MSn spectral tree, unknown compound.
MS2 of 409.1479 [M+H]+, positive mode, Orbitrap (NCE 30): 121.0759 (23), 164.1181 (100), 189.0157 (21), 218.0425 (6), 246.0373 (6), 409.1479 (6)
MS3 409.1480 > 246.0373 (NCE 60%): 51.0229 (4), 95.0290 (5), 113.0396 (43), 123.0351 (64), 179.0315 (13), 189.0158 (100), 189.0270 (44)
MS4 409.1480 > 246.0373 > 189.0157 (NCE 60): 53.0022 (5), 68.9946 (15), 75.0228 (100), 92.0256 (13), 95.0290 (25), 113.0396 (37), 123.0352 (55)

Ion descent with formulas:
C19H20F3N4O3+ -(C9H13N3)-> C10H7F3NO3+ -(C2H3NO)-> C8H4F3O2+
Formula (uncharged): C19H19F3N4O3
Structure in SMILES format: O=C(NCC(=O)N1CCN(c2ccccn2)CC1)c1ccc(OC(F)(F)F)cc1
State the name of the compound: N-{2-OXO-2-[4-(PYRIDIN-2-YL)PIPERAZIN-1-YL]ETHYL}-4-(TRIFLUOROMETHOXY)BENZAMIDE
